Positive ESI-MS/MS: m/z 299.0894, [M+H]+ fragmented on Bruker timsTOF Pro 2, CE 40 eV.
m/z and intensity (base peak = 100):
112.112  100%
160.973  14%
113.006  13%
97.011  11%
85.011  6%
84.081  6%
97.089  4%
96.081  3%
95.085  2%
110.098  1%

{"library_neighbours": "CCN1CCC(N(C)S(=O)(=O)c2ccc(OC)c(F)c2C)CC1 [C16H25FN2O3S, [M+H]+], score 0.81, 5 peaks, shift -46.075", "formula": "C13H18N2O2S2", "fragments": "160.973 C5H5O2S2+; 112.112 C7H14N+; 97.011 C5H5S+", "name": "3,3-dimethyl-1-[(4-methylthiophen-2-yl)sulfonyl]piperidine-2-carbonitrile", "smiles": "Cc1csc(S(=O)(=O)N2CCCC(C)(C)C2C#N)c1"}
